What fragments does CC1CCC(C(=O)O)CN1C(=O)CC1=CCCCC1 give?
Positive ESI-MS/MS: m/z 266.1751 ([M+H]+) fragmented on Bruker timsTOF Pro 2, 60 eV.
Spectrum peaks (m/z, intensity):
(79.055 100) [C6H7+]  (81.070 81) [C6H9+]  (77.039 35) [C6H5+]
(98.097 26) [C6H12N+]  (82.029 24) [C4H4NO+]  (95.086 15) [C7H11+]
(93.070 7) [C7H9+]  (96.081 6) [C6H10N+]  (95.050 6) [C6H7O+]
(91.055 6) [C7H7+]  (109.065 6) [C7H9O+]  (126.091 5) [C7H12NO+]
(96.045 5) [C5H6NO+]  (67.055 5) [C5H7+]  (97.065 4) [C6H9O+]
(106.065 3) [C7H8N+]  (78.034 3) [C5H4N+]  (68.050 2) [C4H6N+]
(124.077 2) [C7H10NO+]  (82.065 2) [C5H8N+]
CCS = 163.9
